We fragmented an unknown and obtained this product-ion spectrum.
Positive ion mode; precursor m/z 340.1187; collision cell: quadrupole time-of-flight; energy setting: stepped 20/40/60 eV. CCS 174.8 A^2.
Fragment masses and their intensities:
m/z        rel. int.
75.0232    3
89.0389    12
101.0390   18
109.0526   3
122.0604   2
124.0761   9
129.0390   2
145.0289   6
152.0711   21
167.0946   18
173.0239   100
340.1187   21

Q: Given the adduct [M+H]+, what is the neutral mass? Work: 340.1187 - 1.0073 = 339.1114 Da.
A 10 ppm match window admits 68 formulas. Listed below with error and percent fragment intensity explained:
C12H17N7O3S +0.2 ppm, 99%
C19H17NO5 +2.2 ppm, 99%
C17H19F2NO2S +2.9 ppm, 100%
Tied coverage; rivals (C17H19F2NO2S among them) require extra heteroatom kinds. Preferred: C19H17NO5, +2.2 ppm, RDBE 12.
With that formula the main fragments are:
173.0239 C10H5O3+, loss of C9H13NO2
167.0946 C9H13NO2+, loss of C10H5O3
152.0711 C8H10NO2+, loss of C11H8O3
101.0390 C8H5+, loss of C11H13NO5
89.0389 C7H5+, loss of C12H13NO5
Spectrum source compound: COc1ccc(N(C)C(=O)c2cc3ccccc3oc2=O)cc1OC, C19H17NO5.
